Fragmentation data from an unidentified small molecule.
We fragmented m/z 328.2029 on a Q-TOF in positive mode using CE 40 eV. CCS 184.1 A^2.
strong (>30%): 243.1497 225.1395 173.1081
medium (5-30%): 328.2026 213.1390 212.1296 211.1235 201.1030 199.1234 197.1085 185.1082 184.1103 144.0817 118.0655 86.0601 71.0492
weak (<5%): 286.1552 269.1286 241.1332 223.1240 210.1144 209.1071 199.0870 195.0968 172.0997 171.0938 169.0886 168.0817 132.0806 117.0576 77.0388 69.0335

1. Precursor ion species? [M+H]+
2. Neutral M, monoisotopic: 327.1947
3. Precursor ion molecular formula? C19H26N3O2+
4. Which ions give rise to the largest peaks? 243.1497 C15H19N2O+; 225.1395 C15H17N2+; 213.1390 C14H17N2+; 173.1081 C11H13N2+; 71.0492 C4H7O+
5. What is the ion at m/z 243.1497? C15H19N2O+
6. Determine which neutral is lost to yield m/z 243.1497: C4H7NO
7. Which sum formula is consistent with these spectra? C19H25N3O2
8. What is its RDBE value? 9
9. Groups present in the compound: amide, benzene ring, pyrazole
10. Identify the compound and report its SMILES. Cc1nn(-c2ccccc2)c(C)c1C1OCCC1C(=O)NC(C)C
